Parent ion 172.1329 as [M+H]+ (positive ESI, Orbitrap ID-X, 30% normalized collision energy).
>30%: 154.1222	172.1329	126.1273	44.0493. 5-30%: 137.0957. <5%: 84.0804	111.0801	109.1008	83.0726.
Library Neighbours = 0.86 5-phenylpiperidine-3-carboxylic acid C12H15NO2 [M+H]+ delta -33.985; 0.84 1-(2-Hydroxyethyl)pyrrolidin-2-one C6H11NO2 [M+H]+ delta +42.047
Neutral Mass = 171.1259
Candidate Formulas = C9H17NO2 (-1.8 ppm)
Formula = C9H17NO2
Neutral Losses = H2O (water) to 154.1222, CH2O2 (formic acid (or H2O + CO)) to 126.1273
Smiles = N1CCCC(C(C)(C)C(=O)O)C1
